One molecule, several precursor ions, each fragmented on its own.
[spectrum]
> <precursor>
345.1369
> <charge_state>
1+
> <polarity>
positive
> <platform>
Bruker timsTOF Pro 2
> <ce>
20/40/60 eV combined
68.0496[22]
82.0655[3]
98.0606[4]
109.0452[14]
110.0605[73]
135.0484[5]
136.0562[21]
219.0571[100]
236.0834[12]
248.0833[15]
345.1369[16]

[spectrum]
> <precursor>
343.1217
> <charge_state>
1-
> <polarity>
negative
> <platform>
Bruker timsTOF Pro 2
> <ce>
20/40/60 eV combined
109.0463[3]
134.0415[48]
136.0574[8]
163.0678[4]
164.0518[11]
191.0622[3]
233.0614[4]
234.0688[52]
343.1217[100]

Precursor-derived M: 344.1296 from 345.1369 as [M+H]+; 344.1290 from 343.1217 as [M-H]-.
Formula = C17H17FN4O3
Fragments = from the [M+H]+ precursor, 248.0833 C12H11FN3O2+; 219.0571 C11H8FN2O2+; 110.0605 C6H8NO+; 109.0452 C7H6F+; 68.0496 C4H6N+
Smiles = Cc1cc(F)ccc1-n1cc(O)c(C(=O)NCc2c(C)noc2C)n1
